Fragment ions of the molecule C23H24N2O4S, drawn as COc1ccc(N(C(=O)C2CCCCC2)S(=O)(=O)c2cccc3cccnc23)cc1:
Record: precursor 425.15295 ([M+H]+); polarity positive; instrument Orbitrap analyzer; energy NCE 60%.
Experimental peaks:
- +++ (above 30% of base peak): 55.05401 [C4H7+] 83.08516 [C6H11+] 123.06748 [C7H9NO+]
- ++ (5-30%): 108.04400 122.05969 [C7H8NO+] 218.08412
- + (below 5%): 134.05969 [C8H8NO+]
